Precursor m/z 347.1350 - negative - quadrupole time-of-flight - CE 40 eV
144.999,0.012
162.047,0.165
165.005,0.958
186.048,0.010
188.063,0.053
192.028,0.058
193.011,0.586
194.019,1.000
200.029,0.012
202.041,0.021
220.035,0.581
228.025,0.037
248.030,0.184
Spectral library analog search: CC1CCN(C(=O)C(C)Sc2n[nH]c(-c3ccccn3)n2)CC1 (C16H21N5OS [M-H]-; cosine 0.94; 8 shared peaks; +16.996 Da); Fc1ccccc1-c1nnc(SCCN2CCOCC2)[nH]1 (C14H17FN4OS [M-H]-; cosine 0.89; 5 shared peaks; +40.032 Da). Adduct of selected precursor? [M-H]-. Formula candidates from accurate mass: C9H23ClF2N8S (-0.1 ppm), C17H21FN4OS (+0.8 ppm), C9H26ClN6O4P (-5.4 ppm), C22H21ClN2 (+8.5 ppm), C21H23ClF2 (-9.6 ppm); 68 CHNOPSFCl formulas within 10 ppm. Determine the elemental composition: C17H21FN4OS. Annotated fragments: 248.030 C11H7FN3OS-, 220.035 C10H7FN3S-, 194.019 C8H5FN3S-, 162.047 C8H5FN3-. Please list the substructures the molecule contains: amide; thioether; benzene ring; piperidine; aryl fluoride. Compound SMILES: CC1CCN(C(=O)C(C)Sc2nc(-c3ccccc3F)n[nH]2)CC1. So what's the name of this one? 2-{[3-(2-fluorophenyl)-1H-1,2,4-triazol-5-yl]sulfanyl}-1-(4-methylpiperidin-1-yl)propan-1-one.
